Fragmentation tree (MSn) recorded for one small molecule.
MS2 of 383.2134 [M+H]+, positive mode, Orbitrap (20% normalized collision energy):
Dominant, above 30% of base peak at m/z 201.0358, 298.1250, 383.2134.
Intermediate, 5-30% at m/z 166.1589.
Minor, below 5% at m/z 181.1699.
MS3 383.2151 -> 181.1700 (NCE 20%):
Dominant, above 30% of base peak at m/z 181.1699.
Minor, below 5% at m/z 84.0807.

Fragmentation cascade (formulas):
C20H29F2N2O3+ -(C9H8F2O3)-> C11H21N2+
Empirical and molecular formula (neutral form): C20H28F2N2O3
Suggested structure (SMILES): FC(F)Oc1cc2c(cc1CNC1CCC(N3CCCCC3)CC1)OCO2
